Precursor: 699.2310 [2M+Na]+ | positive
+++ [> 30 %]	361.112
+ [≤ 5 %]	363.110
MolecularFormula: C18H18N4OS
Which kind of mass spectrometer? Bruker timsTOF Pro 2
Energy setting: 20/40/60 eV combined
Collision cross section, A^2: 266.9
